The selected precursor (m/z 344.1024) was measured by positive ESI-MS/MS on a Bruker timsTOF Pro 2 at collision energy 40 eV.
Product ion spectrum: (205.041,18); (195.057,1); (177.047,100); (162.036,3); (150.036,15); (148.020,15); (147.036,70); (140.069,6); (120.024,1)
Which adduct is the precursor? [M+H]+. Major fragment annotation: 205.041 C10H6FN2O2+; 140.069 C5H9F3N+. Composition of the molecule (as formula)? C15H13F4N3O2. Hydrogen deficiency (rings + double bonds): 9. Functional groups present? amide, benzene ring, pyrimidine, trifluoromethyl, aryl fluoride. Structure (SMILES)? O=C(Cc1nc2cc(F)ccc2c(=O)[nH]1)N(CC(F)(F)F)C1CC1.
